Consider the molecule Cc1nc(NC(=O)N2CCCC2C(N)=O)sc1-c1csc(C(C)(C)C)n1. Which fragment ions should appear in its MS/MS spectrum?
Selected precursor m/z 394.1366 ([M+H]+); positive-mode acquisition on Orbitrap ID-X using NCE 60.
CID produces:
strong (>30%): 70.0649 [C4H8N+] 115.0865 [C5H11N2O+] 280.0582 [C12H14N3OS2+]
medium (5-30%): 265.0345
weak (<5%): 178.0687 238.0360 264.0267 [C11H10N3OS2+]
